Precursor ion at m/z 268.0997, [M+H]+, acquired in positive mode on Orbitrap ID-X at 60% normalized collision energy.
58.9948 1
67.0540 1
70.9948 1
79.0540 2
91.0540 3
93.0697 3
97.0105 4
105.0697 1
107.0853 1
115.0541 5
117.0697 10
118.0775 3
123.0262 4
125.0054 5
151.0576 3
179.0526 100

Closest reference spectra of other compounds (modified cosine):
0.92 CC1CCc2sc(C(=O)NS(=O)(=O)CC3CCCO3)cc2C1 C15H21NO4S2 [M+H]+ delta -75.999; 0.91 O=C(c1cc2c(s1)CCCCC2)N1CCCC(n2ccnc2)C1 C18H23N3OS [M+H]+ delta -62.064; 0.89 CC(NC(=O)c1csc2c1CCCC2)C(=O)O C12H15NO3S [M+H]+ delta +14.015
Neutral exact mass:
267.0929
Give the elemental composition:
C13H17NO3S
Putative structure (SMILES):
s1c(C(=O)NCCC(=O)O)cc2c1CCCCC2
